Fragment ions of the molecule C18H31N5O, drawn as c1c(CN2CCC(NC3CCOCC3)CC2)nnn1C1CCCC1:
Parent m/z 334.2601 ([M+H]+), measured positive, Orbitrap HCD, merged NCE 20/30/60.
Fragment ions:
55.054 9
56.049 9
67.054 22
79.054 7
80.049 21
82.065 7
84.080 7
91.054 13
93.069 13
94.065 15
95.049 7
122.096 79
124.112 7
137.107 10
151.123 8
154.122 7
165.113 7
179.154 7
233.176 100
334.260 90
